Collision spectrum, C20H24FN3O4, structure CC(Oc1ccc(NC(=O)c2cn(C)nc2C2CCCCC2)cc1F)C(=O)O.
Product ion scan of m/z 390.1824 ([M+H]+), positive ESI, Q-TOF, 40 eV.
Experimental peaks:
390.183 21 (C20H25FN3O4+); 318.161 71 (C17H21FN3O2+); 317.155 100; 191.118 31 (C11H15N2O+); 164.131 16 (C10H16N2+); 109.076 26 (C6H9N2+); 109.040 24; 96.069 31 (C5H8N2+)
